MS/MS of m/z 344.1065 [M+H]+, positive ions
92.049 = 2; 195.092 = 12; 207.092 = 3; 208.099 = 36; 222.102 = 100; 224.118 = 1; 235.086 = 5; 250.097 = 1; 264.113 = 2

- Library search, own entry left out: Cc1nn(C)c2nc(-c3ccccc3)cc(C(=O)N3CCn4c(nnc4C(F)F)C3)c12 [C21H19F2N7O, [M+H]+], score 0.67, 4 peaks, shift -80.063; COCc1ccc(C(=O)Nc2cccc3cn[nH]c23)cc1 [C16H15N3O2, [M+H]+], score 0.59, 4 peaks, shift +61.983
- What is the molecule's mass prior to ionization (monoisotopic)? 343.0991
- Formula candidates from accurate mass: C17H17N3O3S (+0.5 ppm), C12H20F3N3OS2 (-2.2 ppm), C15H22NO4PS (-4.3 ppm), C22H14FNO2 (-4.8 ppm); 40 CHNOPSFCl formulas within 5 ppm
- State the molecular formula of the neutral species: C17H17N3O3S
- Precursor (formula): C17H18N3O3S+
- Which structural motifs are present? amide, sulfone, benzene ring, imidazole
- SMILES: CS(=O)(=O)CC(=O)NCc1ccc(-n2cnc3ccccc32)cc1
- Instrument: Orbitrap ID-X
- Which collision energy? 60% (normalized)
